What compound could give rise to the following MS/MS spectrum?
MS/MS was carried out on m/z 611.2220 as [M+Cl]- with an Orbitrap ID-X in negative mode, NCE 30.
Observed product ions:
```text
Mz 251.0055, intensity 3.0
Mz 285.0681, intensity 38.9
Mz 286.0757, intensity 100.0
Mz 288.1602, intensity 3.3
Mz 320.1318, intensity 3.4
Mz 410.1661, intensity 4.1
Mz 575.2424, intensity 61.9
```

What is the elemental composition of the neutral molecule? C30H36N6O4S. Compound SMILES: CCOC(=O)c1cccc(NC(=O)CCCCCCCSc2nnc(Cc3nn(C)c(=O)c4ccccc34)n2C)c1. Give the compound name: IL-15-IN-1.
